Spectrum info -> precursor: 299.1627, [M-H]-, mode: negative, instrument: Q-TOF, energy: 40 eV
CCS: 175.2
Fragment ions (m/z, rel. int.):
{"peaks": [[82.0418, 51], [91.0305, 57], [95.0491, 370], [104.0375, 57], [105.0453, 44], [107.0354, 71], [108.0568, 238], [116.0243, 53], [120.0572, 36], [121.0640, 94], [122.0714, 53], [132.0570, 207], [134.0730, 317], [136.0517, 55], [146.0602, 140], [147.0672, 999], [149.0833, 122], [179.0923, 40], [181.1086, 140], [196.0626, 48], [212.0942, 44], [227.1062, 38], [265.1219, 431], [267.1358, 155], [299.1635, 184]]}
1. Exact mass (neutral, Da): 300.1699
2. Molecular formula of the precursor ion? C15H19N6O-
3. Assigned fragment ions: 265.1219 C14H13N6-; 147.0672 C7H7N4-; 134.0730 C7H8N3-; 108.0568 C5H6N3-; 95.0491 C6H7O-
4. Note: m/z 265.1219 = C14H13N6-
5. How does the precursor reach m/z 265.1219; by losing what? CH6O
6. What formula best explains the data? C15H20N6O
7. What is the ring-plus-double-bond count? 9
8. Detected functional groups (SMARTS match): methoxy, tertiary amine, nitrile, pyrrolidine
9. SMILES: COC1CC(c2nc(C)n[nH]2)N(Cc2cc(C#N)n(C)c2)C1
